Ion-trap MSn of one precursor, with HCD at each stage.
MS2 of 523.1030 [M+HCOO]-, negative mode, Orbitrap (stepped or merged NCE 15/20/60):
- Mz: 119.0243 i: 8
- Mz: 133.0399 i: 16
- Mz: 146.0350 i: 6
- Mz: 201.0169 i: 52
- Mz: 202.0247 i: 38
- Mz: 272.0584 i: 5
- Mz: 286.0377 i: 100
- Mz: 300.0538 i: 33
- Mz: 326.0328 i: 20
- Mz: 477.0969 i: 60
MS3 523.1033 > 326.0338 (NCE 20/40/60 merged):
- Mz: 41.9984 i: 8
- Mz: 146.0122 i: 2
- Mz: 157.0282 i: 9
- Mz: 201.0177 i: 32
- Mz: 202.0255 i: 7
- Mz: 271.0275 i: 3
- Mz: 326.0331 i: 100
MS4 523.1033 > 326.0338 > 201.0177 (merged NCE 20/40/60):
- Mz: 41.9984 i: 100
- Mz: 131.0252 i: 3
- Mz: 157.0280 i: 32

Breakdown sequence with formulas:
C25H20ClN4O7- -(C9H11NO4)-> C16H9ClN3O3- -(C7H6Cl)-> C9H3N3O3-
Q: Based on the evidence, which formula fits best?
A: C24H19ClN4O5
Q: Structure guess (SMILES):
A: c12cccnc1c(=O)n(Cc1ccc(Cl)cc1)c(=O)n2CC(=O)Nc1ccc2c(c1)OCCO2
